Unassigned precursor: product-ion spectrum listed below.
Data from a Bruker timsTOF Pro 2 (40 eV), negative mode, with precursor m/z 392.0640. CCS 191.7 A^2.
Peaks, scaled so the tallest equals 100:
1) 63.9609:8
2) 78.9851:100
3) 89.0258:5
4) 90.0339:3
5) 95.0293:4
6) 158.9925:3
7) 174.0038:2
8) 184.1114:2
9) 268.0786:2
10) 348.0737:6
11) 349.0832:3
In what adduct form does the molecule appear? [M-H]-. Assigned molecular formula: C15H20FNO6S2. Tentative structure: OC(=O)c1ccc(S(=O)(=O)NC2CCC(CS(C)(=O)=O)CC2)c(F)c1. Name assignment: 3-fluoro-4-{[4-(methanesulfonylmethyl)cyclohexyl]sulfamoyl}benzoic acid.
